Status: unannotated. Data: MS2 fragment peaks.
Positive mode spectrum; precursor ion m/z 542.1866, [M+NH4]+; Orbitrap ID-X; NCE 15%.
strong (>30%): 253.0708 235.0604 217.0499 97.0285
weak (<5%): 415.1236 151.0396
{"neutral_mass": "524.1530", "precursor_ion": "C24H32NO13+", "fragments": "235.0604 C12H11O5+; 217.0499 C12H9O4+; 97.0285 C5H5O2+", "formula": "C24H28O13", "rdbe": "11", "class": "Organic oxygen compounds > Organooxygen compounds > Carbohydrates and carbohydrate conjugates", "np_class": "Terpenoids; Meroterpenoids", "groups": "ester, phenol, alcohol, glycoside, benzene ring", "smiles": "O=C(OCC1(O)COC(OC2C(Oc3ccc(O)cc3)OC(CO)C(O)C2O)C1O)c1ccc(O)cc1"}
